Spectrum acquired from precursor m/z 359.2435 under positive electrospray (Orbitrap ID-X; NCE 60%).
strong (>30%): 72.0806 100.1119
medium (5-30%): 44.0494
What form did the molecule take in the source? [M+H]+. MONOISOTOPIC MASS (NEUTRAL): 358.2369. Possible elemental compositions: C17H34ClF3N2 (-0.1 ppm), C10H28F2N10O2 (-0.7 ppm), C15H30F4N4O (+1.8 ppm), C20H30N4O2 (-1.8 ppm); 12 CHNOPSFCl formulas within 5 ppm. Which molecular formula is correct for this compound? C20H30N4O2. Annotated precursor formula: C20H31N4O2+. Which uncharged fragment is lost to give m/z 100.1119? C14H17N3O2. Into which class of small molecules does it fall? Phenylpropanoids and polyketides / Cinnamic acids and derivatives. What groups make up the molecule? amide, tertiary amine, benzene ring, imidazole. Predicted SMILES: C(CN(CC)CC)n1c(CCCC)nc2cc(C=CC(=O)NO)ccc21. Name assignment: Pracinostat.
